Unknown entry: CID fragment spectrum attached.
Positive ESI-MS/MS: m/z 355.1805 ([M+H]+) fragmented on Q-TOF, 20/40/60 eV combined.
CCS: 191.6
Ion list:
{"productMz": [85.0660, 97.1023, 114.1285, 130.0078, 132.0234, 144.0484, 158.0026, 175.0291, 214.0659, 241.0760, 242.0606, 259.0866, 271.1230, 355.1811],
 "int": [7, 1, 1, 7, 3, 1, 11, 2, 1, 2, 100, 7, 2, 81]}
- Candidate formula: C16H26N4O3S
- Propose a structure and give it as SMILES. O=C(CSc1n[nH]c(=O)n1CC1CCCO1)NC1CCCCCC1
